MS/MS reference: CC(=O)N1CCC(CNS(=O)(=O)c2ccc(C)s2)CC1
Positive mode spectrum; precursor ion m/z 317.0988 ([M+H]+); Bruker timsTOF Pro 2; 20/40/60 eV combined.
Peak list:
m/z: 85.0111, int: 8, ion: C4H5S+
m/z: 96.0814, int: 7, ion: C6H10N+
m/z: 97.0112, int: 11, ion: C5H5S+
m/z: 98.0970, int: 45, ion: C6H12N+
m/z: 113.0063, int: 17
m/z: 140.1080, int: 3, ion: C8H14NO+
m/z: 160.9736, int: 25, ion: C5H5O2S2+
m/z: 177.0704, int: 13, ion: C6H13N2O2S+
m/z: 219.0812, int: 26, ion: C8H15N2O3S+
m/z: 258.0630, int: 3, ion: C11H16NO2S2+
m/z: 275.0891, int: 57, ion: C11H19N2O2S2+
m/z: 317.0990, int: 100, ion: C13H21N2O3S2+
CCS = 167.8
